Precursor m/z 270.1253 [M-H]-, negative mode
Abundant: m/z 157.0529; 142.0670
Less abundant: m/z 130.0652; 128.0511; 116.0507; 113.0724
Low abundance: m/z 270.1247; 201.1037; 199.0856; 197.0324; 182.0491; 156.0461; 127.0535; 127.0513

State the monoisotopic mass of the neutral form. 271.1321. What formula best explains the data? C15H17N3O2. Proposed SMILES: CCN1CN(C(=O)Cc2c[nH]c3ccccc23)CC1=O. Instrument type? Bruker timsTOF Pro 2. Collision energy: 40 eV. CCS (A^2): 160.8.
